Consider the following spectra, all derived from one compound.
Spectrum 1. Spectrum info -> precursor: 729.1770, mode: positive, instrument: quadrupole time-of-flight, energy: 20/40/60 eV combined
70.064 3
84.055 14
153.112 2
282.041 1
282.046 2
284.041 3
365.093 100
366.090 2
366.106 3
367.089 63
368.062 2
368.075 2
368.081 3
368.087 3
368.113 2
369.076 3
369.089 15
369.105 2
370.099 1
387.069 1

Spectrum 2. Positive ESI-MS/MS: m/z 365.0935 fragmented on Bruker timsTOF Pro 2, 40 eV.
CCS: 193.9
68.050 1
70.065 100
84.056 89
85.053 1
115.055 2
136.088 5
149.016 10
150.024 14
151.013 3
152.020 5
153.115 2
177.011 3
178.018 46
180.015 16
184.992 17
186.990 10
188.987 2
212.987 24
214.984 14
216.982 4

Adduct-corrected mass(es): 364.0849 from 729.1770 as [2M+H]+; 364.0862 from 365.0935 as [M+H]+.
Neutral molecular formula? C17H18Cl2N4O
Main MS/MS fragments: from the [2M+H]+ precursor, 365.093 C17H19Cl2N4O+, 84.055 C3H6N3+, 70.064 C4H8N+
SMILES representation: Cn1cnnc1C1CCCN1C(=O)C1CC1c1cc(Cl)cc(Cl)c1
What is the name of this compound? 3-{1-[2-(3,5-dichlorophenyl)cyclopropanecarbonyl]pyrrolidin-2-yl}-4-methyl-4H-1,2,4-triazole
